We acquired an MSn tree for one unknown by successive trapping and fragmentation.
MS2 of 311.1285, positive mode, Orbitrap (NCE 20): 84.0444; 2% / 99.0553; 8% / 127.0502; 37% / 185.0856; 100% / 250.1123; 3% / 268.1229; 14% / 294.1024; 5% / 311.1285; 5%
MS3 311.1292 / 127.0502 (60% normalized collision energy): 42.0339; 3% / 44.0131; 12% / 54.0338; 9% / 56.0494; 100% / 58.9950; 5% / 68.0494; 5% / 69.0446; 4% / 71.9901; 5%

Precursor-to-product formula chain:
C12H19N6O2S+, minus C7H12N4S gives C5H7N2O2+
ADDUCT: [M+H]+
FORMULA: C12H18N6O2S
SMILES: Cc1nsc(N2CCN(C(=O)C3(NC(N)=O)CC3)CC2)n1
